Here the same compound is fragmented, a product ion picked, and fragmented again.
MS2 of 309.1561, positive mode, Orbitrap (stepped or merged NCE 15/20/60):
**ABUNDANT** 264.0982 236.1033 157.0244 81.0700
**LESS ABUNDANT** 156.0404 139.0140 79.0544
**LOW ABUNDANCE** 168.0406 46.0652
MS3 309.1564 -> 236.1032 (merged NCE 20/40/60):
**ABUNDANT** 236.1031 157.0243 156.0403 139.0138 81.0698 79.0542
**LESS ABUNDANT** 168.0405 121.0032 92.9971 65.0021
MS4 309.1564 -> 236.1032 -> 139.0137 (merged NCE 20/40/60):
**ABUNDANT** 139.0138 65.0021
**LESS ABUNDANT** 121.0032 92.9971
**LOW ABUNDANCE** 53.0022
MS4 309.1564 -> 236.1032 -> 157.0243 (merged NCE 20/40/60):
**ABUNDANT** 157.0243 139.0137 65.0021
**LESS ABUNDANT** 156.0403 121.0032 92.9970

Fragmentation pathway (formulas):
C14H21N4O4+ -(C3H7NO)-> C11H14N3O3+ -(C6H11N)-> C5H3N2O3+
Question: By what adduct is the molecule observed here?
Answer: [M+H]+
Question: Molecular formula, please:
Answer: C14H20N4O4
Question: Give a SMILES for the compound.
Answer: CN(C)C(=O)C1(CNC(=O)c2cc(C(=O)O)[nH]n2)CCCC1
